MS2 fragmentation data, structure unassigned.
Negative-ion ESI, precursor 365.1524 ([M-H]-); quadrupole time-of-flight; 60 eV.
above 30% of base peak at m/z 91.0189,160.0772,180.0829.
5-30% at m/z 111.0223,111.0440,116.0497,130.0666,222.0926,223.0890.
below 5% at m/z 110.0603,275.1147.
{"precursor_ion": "C18H22FN2O5-", "formula": "C18H23FN2O5", "groups": "carboxylic acid, amide, aniline nitrogen, benzene ring, morpholine, aryl fluoride", "smiles": "O=C(O)CC1(NC(=O)c2ccc(N3CCOCC3)c(F)c2)CCOCC1", "name": "2-{4-[3-fluoro-4-(morpholin-4-yl)benzamido]oxan-4-yl}acetic acid"}
